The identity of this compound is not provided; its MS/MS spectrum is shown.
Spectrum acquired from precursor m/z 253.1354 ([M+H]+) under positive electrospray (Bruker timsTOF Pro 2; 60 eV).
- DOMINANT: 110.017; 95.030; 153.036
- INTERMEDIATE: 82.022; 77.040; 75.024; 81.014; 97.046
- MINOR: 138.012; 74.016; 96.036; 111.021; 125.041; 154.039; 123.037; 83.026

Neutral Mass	252.1274
Precursor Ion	C13H18FN2O2+
Fragments	153.036 C8H6FO2+, 110.017 C6H3FO+, 95.030 C6H4F+, 82.022 C5H3F+, 81.014 C5H2F+
Formula	C13H17FN2O2
Rdbe	6
Groups	amide; methoxy; secondary amine; benzene ring; piperazine; aryl fluoride
Smiles	COc1ccc(C(=O)N2CCNC(C)C2)c(F)c1
